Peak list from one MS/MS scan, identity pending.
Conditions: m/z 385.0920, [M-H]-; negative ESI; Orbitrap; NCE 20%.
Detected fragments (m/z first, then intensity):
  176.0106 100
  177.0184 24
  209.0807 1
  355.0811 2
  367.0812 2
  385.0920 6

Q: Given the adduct [M-H]-, what is the neutral mass? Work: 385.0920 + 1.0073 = 386.0993 Da.
Only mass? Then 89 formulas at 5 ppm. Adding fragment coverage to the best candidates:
C15H19ClN4O6 -0.1 ppm, 100%
C14H19N4O7P +0.4 ppm, 100%
C12H22N2O10S -0.6 ppm, 100%
C20H18O8 -2.3 ppm, 100%
Candidate C20H18O8 preferred (-2.3 ppm, RDBE 12); candidates such as C15H19ClN4O6 achieve the same coverage only with more heteroatom kinds.
How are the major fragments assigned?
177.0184 C9H5O4-, loss of C11H12O4
176.0106 C9H4O4-, loss of C11H13O4
Hit: Moluccanin, C20H18O8, COc1cc(C2Oc3cc4oc(=O)ccc4cc3OC2CO)cc(OC)c1O
Chemical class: Coumarinolignans
Organism(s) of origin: Aleurites moluccanus
